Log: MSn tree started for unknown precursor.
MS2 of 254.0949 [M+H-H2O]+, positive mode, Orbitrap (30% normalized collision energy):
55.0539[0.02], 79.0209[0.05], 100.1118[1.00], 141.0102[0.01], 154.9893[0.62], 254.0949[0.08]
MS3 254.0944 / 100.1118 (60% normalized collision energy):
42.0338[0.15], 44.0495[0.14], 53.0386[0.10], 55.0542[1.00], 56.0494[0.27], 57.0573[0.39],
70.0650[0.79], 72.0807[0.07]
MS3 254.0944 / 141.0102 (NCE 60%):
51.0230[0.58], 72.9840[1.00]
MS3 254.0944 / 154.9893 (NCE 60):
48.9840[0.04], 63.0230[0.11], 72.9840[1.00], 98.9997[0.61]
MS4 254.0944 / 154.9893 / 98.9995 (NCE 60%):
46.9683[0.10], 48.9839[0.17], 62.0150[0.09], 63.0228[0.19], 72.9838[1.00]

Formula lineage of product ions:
C13H17ClNO2+, minus C7H3ClO2 gives C6H14N+
C13H17ClNO2+, minus C6H11NO gives C7H6ClO+
C13H17ClNO2+, minus C6H13N gives C7H4ClO2+, minus C2O2 gives C5H4Cl+
1. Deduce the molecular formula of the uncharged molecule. C13H18ClNO3
2. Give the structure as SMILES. CCN(CC(C)(C)O)C(=O)c1cc(Cl)ccc1O
